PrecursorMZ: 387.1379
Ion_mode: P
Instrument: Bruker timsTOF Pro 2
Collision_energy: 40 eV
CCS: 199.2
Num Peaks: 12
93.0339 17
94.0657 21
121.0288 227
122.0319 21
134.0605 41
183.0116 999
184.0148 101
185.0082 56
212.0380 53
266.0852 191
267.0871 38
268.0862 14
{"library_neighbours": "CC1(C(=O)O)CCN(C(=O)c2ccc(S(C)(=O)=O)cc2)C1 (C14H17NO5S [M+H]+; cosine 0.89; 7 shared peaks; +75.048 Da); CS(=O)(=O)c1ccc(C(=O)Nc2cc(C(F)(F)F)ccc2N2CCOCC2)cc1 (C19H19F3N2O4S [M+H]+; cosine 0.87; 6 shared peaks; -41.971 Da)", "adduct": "[M+H]+", "neutral_mass": "386.1300", "candidate_formulas": "C12H24ClFN6O3S (+0.8 ppm), C20H22N2O4S (+1.5 ppm), C23H19ClN4 (+2.1 ppm), C13H25ClFN4O4P (+5.2 ppm), C13H19FN8O3S (+5.5 ppm); 141 CHNOPSFCl formulas within 10 ppm", "formula": "C20H22N2O4S", "rdbe": "11", "smiles": "CS(=O)(=O)c1ccc(C(=O)N2CCCC(C(=O)Nc3ccccc3)C2)cc1"}
